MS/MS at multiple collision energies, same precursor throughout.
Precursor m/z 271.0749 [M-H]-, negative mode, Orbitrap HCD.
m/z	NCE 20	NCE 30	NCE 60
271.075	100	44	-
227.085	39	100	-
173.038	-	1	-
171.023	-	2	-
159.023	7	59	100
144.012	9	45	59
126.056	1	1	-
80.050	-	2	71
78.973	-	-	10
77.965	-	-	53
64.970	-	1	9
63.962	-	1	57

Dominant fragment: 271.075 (C11H15N2O4S-) at low energy, 159.023 (C5H7N2O2S-) at high energy.
1. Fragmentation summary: 227.085 C10H15N2O2S-, 159.023 C5H7N2O2S-, 144.012 C5H6NO2S-, 80.050 C5H6N-, 77.965 NO2S-, 63.962 O2S-
2. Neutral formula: C11H16N2O4S
3. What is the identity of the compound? 1-[(1-methyl-1H-pyrrol-3-yl)sulfonyl]piperidine-4-carboxylic acid
4. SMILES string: Cn1ccc(S(=O)(=O)N2CCC(C(=O)O)CC2)c1
